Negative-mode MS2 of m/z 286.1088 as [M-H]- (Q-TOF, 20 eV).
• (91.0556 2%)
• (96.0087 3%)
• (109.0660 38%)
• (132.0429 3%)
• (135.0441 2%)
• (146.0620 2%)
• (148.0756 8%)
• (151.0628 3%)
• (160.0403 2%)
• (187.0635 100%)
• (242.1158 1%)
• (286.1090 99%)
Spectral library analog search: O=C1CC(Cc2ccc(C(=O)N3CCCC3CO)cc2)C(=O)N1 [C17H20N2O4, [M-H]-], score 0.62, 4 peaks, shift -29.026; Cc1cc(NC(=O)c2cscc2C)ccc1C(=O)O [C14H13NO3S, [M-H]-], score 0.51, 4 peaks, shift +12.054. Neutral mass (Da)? 287.1158. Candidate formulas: C16H17NO4 (+1.1 ppm), C14H19F2NOS (+1.9 ppm), C7H22N5O3PS (-7.0 ppm); 31 CHNOPSFCl formulas within 10 ppm. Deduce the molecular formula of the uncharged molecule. C16H17NO4. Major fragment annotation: 187.0635 C11H9NO2-; 148.0756 C9H10NO-; 109.0660 C7H9O-. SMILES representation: Cc1ccc(CCC(=O)NCc2cccc(C(=O)O)c2)o1.
